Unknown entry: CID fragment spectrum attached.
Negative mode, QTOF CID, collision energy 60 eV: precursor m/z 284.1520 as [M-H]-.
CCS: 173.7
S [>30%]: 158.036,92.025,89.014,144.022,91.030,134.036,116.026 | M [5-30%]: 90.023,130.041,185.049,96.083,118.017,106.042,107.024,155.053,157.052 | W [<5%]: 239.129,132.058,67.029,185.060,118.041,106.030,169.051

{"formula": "C15H19N5O", "smiles": "CC1CCN(C(=O)Nc2ccc(-n3cccn3)nc2)CC1"}
